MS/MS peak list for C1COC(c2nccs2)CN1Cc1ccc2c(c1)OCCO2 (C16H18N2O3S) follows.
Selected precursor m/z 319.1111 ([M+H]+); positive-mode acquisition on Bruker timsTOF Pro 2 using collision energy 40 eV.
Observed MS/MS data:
[77.0389,0.03] [105.0337,0.02] [121.0652,0.06] [123.0443,0.06] [149.0602,1.00]
